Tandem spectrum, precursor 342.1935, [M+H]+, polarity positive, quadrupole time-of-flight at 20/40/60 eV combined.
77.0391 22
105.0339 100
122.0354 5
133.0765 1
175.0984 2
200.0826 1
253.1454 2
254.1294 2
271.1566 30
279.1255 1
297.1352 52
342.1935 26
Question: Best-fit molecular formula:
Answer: C18H23N5O2
Question: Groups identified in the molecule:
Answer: amide, urea, benzene ring, piperidine, pyrazole
Question: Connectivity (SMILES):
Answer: CCNC(=O)N1CCCC(c2n[nH]cc2NC(=O)c2ccccc2)C1
